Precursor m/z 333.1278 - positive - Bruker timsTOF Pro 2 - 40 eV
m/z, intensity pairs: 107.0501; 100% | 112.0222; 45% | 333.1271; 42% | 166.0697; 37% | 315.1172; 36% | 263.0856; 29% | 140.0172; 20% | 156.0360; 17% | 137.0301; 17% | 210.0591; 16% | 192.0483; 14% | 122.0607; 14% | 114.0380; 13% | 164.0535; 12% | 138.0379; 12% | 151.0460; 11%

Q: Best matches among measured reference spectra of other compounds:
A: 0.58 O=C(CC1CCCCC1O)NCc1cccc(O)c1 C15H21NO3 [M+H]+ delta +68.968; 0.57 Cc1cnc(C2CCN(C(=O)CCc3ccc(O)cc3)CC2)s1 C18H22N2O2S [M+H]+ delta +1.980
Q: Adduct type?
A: [M+H]+
Q: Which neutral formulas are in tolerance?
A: C11H19F3N2O6 (+3.0 ppm), C17H20N2O3S (+3.2 ppm), C14H24N2O3S2 (-7.0 ppm), C12H25ClO8 (-9.9 ppm); 74 CHNOPSFCl formulas within 10 ppm
Q: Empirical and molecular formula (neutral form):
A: C17H20N2O3S
Q: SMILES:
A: Cc1nc(C2CCCOC2)sc1C(=O)NCc1cccc(O)c1
Q: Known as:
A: N-[(3-hydroxyphenyl)methyl]-4-methyl-2-(oxan-3-yl)-1,3-thiazole-5-carboxamide
